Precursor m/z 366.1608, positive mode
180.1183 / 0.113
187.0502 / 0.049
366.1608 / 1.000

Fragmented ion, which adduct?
[M+H]+
Identify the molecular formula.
C21H20FN3O2
Elucidated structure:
O=C(Cc1n[nH]c(=O)c2ccccc12)N1CCCC1Cc1ccc(F)cc1
Instrument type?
Orbitrap ID-X
Energy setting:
15% (normalized)
